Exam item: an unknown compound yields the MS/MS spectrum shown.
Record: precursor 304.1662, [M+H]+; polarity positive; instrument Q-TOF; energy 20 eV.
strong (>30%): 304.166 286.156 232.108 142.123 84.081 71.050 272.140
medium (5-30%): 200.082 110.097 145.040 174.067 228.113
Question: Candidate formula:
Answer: C16H21N3O3
Question: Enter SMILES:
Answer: C1N(C(=O)c2ccc(C#N)c(C)n2)CC(COC)OC1(C)C
Question: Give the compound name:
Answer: 6-[6-(methoxymethyl)-2,2-dimethylmorpholine-4-carbonyl]-2-methylpyridine-3-carbonitrile
